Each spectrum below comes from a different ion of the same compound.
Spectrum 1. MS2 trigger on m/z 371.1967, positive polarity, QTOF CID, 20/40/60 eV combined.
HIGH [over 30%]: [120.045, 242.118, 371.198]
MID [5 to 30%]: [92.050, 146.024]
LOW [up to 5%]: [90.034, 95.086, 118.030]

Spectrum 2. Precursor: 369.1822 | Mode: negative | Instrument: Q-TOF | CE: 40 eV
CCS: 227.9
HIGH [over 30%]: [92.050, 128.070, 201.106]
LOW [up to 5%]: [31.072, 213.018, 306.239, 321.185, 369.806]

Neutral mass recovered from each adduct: 370.1894 from 371.1967 as [M+H]+, 370.1895 from 369.1822 as [M-H]-.
1. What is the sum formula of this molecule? C21H26N2O4
2. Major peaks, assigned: from the [M-H]- precursor, 201.106 C12H13N2O-, 92.050 C6H6N-
3. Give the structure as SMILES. O=C(CC1=CCCCC1)Nc1ccc(C(=O)N2CCC(C(=O)O)CC2)cc1
